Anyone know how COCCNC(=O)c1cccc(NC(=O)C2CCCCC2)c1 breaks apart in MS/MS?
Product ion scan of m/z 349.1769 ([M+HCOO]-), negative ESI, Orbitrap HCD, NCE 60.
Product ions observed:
# m/z (Th),Rel. Int.
44.9977,100
92.0499,15
126.0918,9
161.0712,10
193.0973,40
202.1228,37
271.1443,9
303.1705,47
